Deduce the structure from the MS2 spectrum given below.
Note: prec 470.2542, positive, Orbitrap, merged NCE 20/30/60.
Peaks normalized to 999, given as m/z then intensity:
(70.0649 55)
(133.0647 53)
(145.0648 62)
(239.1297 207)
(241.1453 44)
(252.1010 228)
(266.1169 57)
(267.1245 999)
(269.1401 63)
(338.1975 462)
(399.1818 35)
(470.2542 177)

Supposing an [M+H]+ ion, M works out to 470.2542 - 1.0073 = 469.2469 Da.
Filtering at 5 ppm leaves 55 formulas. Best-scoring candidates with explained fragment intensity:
C23H32ClN9 0.0 ppm, 100%
C28H39NOS2 -0.8 ppm, 100%
C27H35NO6 +1.0 ppm, 100%
C28H31N5O2 -1.8 ppm, 100%
C23H39F4NS2 +2.0 ppm, 95%
No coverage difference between C28H31N5O2 and C23H32ClN9 was observed; formula = C28H31N5O2 (-1.8 ppm, RDBE 16).
Major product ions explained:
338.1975 C19H24N5O+, loss of C9H8O
269.1401 C15H17N4O+, loss of C13H15NO
267.1245 C15H15N4O+, loss of C13H17NO
239.1297 C14H15N4+, loss of C14H17NO2
70.0649 C4H8N+, loss of C24H24N4O2; pyrrolinium (proline/pyrrolidine immonium)
Here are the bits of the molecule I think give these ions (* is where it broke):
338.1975 *N1C(=O)C(C)(C)c2cnc(Nc3cccc(CN4CCCC4)c3)nc21
269.1401 *Cc1cccc(Nc2ncc3c(n2)N(*)C(=O)C3(C)C)c1
267.1245 *Cc1cccc(Nc2ncc3c(n2)N(*)C(=O)C3(C)C)c1
70.0649 *N1CCCC1
It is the C28H31N5O2 compound drawn as CC1(C)C(=O)N(C2CCc3c(O)cccc32)c2nc(Nc3cccc(CN4CCCC4)c3)ncc21.
